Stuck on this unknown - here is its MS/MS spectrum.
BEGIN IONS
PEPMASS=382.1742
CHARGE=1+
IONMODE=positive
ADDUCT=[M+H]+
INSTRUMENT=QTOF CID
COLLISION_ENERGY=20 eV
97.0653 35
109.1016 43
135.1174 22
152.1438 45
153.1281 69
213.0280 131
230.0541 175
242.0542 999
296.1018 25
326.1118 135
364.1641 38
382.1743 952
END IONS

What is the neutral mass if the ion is [M+H]+? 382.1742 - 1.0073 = 381.1669 Da.
Accurate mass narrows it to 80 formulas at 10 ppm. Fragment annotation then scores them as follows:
C15H28ClN3O6 +0.7 ppm, 100%
C14H28N3O7P +1.1 ppm, 100%
C19H22F3N3O2 +1.3 ppm, 100%
C17H19N9O2 +2.0 ppm, 100%
C13H24FN5O7 +2.5 ppm, 100%
On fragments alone C19H22F3N3O2 and C17H19N9O2 are a draw. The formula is C19H22F3N3O2 (+1.3 ppm, RDBE 9).
Assigned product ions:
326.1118 C15H15F3N3O2+, loss of C4H8
242.0542 C10H7F3N3O+, loss of C9H16O
230.0541 C9H7F3N3O+, loss of C10H16O
213.0280 C9H4F3N2O+, loss of C10H19NO
153.1281 C10H17O+, loss of C9H6F3N3O
Top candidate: 1-(propan-2-yl)-2-[2-(trifluoromethyl)imidazo[1,2-a]pyridine-8-carbonyl]-7-oxa-2-azaspiro[3.5]nonane, C19H22F3N3O2, SMILES CC(C)C1N(C(=O)c2cccn3cc(C(F)(F)F)nc23)CC12CCOCC2
